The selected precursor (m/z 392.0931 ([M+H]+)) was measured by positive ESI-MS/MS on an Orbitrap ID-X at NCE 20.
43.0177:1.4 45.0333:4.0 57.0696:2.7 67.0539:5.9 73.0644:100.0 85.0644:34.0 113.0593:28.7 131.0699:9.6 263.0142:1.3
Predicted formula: C16H22ClNO6S
Do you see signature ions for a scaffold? 57.0696 = butyl cation
Write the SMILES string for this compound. COCC(C)Oc1ccc(Cl)cc1S(=O)(=O)NC(=O)C1CCCOC1
